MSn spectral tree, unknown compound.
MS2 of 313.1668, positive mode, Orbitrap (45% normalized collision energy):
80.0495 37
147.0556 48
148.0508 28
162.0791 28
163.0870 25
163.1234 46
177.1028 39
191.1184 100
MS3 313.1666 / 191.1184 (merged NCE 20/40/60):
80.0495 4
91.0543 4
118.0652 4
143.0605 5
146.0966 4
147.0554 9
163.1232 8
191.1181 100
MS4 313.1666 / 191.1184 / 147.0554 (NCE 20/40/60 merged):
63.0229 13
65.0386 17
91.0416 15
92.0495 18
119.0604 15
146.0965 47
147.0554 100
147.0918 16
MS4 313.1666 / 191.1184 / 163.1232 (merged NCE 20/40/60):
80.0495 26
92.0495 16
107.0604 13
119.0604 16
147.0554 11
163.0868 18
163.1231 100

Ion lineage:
C17H21N4O2+, minus C6H6N2O gives C11H15N2O+, minus C3H8 gives C8H7N2O+
C17H21N4O2+, minus C6H6N2O gives C11H15N2O+, minus CO gives C10H15N2+
So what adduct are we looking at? [M+H]+. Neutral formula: C17H20N4O2. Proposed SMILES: CCN(CC)c1ccc(C=NNC(=O)c2ccncc2)c(O)c1.
